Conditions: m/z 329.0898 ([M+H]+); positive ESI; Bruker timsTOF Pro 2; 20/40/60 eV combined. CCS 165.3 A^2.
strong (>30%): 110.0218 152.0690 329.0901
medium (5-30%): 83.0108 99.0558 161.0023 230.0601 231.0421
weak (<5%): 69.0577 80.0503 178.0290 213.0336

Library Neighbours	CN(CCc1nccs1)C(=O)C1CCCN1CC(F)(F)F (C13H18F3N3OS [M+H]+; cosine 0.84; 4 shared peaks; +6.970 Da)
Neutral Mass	328.0817
Candidate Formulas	C10H15F3N4O3S (+2.5 ppm), C10H18F2N4O2S2 (-4.3 ppm), C8H17F4N2O5P (+4.3 ppm), C7H13F5N4O5 (+5.8 ppm); 84 CHNOPSFCl formulas within 10 ppm
Formula	C10H15F3N4O3S
Smiles	Cc1onc(N)c1S(=O)(=O)NC1CC(NCC(F)(F)F)C1
